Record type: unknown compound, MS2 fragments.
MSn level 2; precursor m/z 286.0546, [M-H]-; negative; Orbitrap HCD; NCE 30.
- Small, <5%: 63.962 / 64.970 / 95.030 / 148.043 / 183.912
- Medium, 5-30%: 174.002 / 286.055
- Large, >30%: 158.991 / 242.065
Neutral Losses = CO2 (carbon dioxide) to 242.065
Formula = C12H14FNO4S
Smiles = O=C(O)C1CCN(S(=O)(=O)c2ccc(F)cc2)CC1
